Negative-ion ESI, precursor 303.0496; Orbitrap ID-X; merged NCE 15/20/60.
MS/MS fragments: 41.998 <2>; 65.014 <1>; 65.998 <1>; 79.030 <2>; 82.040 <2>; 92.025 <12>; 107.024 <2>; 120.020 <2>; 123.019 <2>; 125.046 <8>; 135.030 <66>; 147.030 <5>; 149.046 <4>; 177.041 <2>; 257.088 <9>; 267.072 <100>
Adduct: [M+Cl]-
Neutral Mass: 268.0808
Neutral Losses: ClH (hydrogen chloride) to 267.072
Formula: C10H12N4O5
Rdbe: 7
Class: Pyrazolo3,4-dpyrimidine glycosides
Groups: alcohol, pyrazole, pyrimidine
Smiles: OCC1OC(n2ncc3c(O)ncnc32)C(O)C1O
